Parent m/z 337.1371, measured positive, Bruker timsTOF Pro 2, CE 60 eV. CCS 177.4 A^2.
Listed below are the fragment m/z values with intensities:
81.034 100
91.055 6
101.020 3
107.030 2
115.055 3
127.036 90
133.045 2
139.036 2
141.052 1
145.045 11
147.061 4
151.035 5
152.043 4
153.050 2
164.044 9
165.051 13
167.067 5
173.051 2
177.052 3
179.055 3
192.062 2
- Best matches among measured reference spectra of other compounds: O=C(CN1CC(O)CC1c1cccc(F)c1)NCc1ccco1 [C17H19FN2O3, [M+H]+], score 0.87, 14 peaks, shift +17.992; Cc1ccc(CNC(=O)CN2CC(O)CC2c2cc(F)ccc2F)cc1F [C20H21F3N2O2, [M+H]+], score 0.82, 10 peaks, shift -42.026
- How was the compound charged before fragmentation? [M+H]+
- Monoisotopic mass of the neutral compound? 336.1285
- Elemental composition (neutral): C17H18F2N2O3
- What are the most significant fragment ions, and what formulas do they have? 167.067 C10H9F2+, 165.051 C10H7F2+, 164.044 C10H6F2+, 151.035 C9H5F2+, 127.036 C7H5F2+
- Assigned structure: O=C(CN1CC(O)CC1c1ccc(F)c(F)c1)NCc1ccco1
